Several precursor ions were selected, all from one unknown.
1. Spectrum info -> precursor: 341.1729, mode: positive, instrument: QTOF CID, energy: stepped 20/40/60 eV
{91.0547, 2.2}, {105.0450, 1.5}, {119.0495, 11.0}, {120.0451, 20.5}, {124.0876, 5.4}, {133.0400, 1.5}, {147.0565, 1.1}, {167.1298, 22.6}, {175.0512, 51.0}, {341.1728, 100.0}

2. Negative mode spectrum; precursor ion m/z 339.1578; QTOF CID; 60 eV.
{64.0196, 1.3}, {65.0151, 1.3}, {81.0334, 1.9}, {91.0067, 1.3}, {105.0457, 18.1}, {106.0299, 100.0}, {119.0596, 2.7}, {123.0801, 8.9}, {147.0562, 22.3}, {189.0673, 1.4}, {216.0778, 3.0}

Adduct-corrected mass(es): 340.1656 from 341.1729 as [M+H]+, 340.1651 from 339.1578 as [M-H]-.
From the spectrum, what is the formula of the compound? C17H20N6O2. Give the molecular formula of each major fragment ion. from the [M+H]+ precursor, 175.0512 C9H7N2O2+; 167.1298 C8H15N4+; 124.0876 C6H10N3+. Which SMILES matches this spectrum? Cc1ccc(-c2cc(C(=O)N3CCn4c(nnc4C(C)C)C3)[nH]n2)o1. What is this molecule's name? 3-(5-methylfuran-2-yl)-5-[3-(propan-2-yl)-5H,6H,7H,8H-[1,2,4]triazolo[4,3-a]pyrazine-7-carbonyl]-1H-pyrazole.
